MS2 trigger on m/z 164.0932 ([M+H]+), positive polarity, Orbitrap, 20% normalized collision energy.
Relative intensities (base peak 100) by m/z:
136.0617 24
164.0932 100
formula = C7H9N5
name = 9-Ethyladenine
smiles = CCn1cnc2c(N)ncnc21
